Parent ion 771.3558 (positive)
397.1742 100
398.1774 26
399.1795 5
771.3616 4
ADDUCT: [2M+Na]+
FORMULA: C20H26N2O5
FRAGMENTS: 397.1742 C20H26N2NaO5+
INSTRUMENT: Bruker timsTOF Pro 2
COLLISION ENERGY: 20 eV
CCS: 271.4
